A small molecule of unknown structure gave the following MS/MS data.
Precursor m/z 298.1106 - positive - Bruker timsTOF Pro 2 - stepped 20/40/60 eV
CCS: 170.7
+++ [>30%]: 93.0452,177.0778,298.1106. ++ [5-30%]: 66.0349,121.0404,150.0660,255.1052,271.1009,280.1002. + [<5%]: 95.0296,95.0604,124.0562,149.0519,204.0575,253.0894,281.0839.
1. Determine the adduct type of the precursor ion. [M+H]+
2. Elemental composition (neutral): C15H12FN5O
3. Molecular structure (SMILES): n1cc(C)ncc1C(=O)Nc1cnn(-c2ccccc2F)c1
